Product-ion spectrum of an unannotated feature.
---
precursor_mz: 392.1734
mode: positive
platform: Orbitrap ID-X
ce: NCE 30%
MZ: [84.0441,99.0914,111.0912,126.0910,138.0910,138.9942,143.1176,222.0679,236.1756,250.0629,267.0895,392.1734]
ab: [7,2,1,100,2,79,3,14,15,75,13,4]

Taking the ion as [M+H]+, the neutral mass is 392.1734 - 1.0073 = 391.1661 Da.
Taking C20H26ClN3O3 from the 49 candidates at 5 ppm (-0.4 ppm error, RDBE 9).
Diagnostic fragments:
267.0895 C13H16ClN2O2+, loss of C7H11NO
250.0629 C13H13ClNO2+, loss of C7H14N2O
236.1756 C13H22N3O+, loss of C7H5ClO2
222.0679 C12H13ClNO+, loss of C8H14N2O2
138.9942 C7H4ClO+, loss of C13H23N3O2
126.0910 C7H12NO+, loss of C13H15ClN2O2
84.0441 C4H6NO+, loss of C16H21ClN2O2
Substructure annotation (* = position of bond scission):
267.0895 *NC(=O)C1CCCN(C(=O)c2ccc(Cl)cc2)C1
250.0629 *C(=O)C1CCCN(C(=O)c2ccc(Cl)cc2)C1
222.0679 *C1CCCN(C(=O)c2ccc(Cl)cc2)C1
138.9942 *C(=O)c1ccc(Cl)cc1
The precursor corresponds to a C20H26ClN3O3 species with structure CC(C)N1CC(NC(=O)C2CCCN(C(=O)c3ccc(Cl)cc3)C2)CC1=O.
